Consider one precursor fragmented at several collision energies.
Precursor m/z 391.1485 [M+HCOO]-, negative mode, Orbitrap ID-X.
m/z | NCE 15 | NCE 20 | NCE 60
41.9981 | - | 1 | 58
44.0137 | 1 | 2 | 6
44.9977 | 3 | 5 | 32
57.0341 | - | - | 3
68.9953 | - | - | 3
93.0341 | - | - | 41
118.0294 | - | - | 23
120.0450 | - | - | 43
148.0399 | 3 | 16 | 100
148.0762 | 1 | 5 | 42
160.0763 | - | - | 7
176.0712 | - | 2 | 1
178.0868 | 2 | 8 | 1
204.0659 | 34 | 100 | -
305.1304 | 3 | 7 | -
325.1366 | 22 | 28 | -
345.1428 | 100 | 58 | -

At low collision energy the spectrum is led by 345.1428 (C16H20F3N2O3-); at high energy, 148.0399 (C8H6NO2-) takes over.
- Identify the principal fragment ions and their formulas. 345.1428 C16H20F3N2O3-, 325.1366 C16H19F2N2O3-, 204.0659 C11H10NO3-, 148.0762 C9H10NO-, 148.0399 C8H6NO2-, 120.0450 C7H6NO-, 118.0294 C7H4NO-, 93.0341 C6H5O-
- State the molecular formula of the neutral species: C16H21F3N2O3
- Elucidated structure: CC(C)C(NC(=O)NC1c2ccccc2OCC1CO)C(F)(F)F
